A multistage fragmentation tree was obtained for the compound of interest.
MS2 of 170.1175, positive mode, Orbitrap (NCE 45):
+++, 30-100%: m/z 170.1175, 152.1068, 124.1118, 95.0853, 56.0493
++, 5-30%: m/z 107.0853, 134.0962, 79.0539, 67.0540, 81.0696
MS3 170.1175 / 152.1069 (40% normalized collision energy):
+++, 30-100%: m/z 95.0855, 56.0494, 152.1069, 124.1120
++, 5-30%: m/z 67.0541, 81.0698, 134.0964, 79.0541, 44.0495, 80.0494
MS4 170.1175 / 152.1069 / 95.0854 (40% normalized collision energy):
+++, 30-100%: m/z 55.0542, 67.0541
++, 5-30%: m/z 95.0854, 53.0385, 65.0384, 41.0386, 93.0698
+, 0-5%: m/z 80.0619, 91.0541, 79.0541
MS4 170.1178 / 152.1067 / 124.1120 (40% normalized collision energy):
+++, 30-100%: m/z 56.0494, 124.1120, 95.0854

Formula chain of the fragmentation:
C9H16NO2+, minus H2O gives C9H14NO+, minus C2H3NO gives C7H11+
C9H16NO2+, minus H2O gives C9H14NO+, minus CO gives C8H14N+
Which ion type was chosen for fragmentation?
[M+H]+
So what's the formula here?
C9H15NO2
Give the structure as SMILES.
O=C(O)C1C2CCCC1CNC2
